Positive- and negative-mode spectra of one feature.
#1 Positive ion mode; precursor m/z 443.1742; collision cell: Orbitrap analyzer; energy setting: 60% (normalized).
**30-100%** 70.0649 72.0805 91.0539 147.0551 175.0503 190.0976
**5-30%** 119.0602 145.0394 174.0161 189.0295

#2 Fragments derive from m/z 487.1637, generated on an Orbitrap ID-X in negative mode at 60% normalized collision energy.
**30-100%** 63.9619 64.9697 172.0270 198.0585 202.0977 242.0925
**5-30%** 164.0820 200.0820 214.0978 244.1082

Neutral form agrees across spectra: 442.1669 from 443.1742 as [M+H]+; 442.1655 from 487.1637 as [M+HCOO]-.
What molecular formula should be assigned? C22H26N4O4S. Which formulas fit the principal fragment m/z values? from the [M+H]+ precursor, 175.0503 C9H7N2O2+, 147.0551 C8H7N2O+, 91.0539 C7H7+, 72.0805 C4H10N+, 70.0649 C4H8N+. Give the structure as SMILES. c1c(-c2[nH]ncc2C(=O)N2CCCC2)oc(C)c1S(=O)(=O)NCCCc1ccccc1. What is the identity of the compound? 2-METHYL-N-(3-PHENYLPROPYL)-5-[4-(PYRROLIDINE-1-CARBONYL)-1H-PYRAZOL-5-YL]FURAN-3-SULFONAMIDE.
